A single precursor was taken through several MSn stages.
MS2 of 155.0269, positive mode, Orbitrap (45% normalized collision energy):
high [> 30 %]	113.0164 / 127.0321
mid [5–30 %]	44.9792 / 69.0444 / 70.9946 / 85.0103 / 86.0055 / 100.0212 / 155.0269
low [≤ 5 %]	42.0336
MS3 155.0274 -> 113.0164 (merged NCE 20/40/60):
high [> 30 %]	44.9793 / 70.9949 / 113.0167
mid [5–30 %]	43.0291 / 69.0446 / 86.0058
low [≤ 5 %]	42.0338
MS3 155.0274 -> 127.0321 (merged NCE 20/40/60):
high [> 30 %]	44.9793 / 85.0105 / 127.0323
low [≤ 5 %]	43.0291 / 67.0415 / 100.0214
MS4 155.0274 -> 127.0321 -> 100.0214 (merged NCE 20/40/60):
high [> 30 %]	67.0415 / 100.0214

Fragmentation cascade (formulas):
C6H7N2OS+ -(C2H2O)-> C4H5N2S+
C6H7N2OS+ -(CO)-> C5H7N2S+ -(CHN)-> C4H6NS+
- which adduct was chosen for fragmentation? [M+H-H2O]+
- Suggest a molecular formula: C6H8N2O2S
- Canonical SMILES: Nc1nc(CCC(=O)O)cs1
